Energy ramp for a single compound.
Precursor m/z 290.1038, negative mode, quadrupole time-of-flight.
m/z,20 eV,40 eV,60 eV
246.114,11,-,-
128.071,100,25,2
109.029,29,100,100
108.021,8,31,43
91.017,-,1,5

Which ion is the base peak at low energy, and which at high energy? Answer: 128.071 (C6H10NO2-) and 109.029 (C6H5O2-), respectively.
1. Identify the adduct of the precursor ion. [M-H]-
2. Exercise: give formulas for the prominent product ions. 246.114 C14H16NO3-, 128.071 C6H10NO2-, 109.029 C6H5O2-, 108.021 C6H4O2-
3. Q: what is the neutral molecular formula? C15H17NO5
4. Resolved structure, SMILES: O=C(O)CN(CC1CC1)C(=O)C1COc2ccccc2O1
